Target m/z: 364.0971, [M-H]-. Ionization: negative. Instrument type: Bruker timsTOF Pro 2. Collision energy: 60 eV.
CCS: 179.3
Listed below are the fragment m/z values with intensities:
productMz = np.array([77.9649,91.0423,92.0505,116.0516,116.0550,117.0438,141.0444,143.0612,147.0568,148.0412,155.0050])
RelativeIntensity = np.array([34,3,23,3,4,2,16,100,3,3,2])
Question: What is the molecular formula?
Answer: C16H19N3O5S
Question: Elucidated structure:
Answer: O=C(O)CC1(NS(=O)(=O)c2cnn(-c3ccccc3)c2)CCOCC1
